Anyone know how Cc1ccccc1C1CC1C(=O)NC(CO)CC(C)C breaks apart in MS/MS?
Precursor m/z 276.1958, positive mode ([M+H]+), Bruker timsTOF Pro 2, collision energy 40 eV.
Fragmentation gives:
<peaks>
83.086 ... 43
91.054 ... 282
105.070 ... 23
115.054 ... 271
116.062 ... 196
118.123 ... 41
129.070 ... 85
131.086 ... 707
141.070 ... 1000
144.058 ... 989
159.081 ... 233
</peaks>
CCS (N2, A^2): 172.4
